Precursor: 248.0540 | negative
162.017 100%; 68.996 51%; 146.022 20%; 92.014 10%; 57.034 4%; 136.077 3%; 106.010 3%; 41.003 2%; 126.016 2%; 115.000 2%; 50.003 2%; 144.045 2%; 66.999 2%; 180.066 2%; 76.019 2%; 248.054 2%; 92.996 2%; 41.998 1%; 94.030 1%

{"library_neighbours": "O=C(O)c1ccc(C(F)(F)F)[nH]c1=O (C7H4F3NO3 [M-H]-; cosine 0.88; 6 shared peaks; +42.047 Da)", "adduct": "[M-H]-", "formula": "C10H10F3NO3", "fragments": "162.017 C6H3F3NO-, 146.022 C6H3F3N-, 68.996 CF3-", "rdbe": "5", "smiles": "c1(C(=O)O)ccc(C(F)(F)F)nc1OC(C)C", "instrument": "Orbitrap ID-X, MSn scans merged into one pseudo-MS2", "collision_energy": "NCE 15/20/40/60 merged"}
